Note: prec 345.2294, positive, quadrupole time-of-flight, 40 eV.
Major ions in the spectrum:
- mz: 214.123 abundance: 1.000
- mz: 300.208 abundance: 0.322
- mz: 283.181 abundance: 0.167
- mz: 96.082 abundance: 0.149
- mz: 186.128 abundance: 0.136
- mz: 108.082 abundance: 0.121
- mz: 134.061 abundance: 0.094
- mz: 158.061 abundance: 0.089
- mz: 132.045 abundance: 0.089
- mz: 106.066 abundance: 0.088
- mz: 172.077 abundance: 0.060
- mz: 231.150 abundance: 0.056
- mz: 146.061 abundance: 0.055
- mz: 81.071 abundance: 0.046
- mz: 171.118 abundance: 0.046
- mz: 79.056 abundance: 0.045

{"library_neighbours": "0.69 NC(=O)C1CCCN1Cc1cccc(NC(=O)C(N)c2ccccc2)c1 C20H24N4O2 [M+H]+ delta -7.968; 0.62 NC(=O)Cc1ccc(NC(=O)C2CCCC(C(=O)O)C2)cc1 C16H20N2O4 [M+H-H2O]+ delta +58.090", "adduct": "[M+H]+", "neutral_mass": "344.2212", "candidate_formulas": "C10H30FN8O2P (+2.3 ppm), C19H28N4O2 (+2.6 ppm), C13H30F2N4O4 (-4.0 ppm), C16H32ClF3N2 (+4.4 ppm), C14H28F4N4O (+6.4 ppm); 22 CHNOPSFCl formulas within 10 ppm", "formula": "C19H28N4O2", "precursor_ion": "C19H29N4O2+", "neutral_losses": "CH3NO (formamide (or NH3 + CO)) to 300.208", "smiles": "NC(=O)C1CCCN1Cc1cccc(NC(=O)C2CCCC(N)C2)c1", "name": "1-{[3-(3-aminocyclohexaneamido)phenyl]methyl}pyrrolidine-2-carboxamide"}
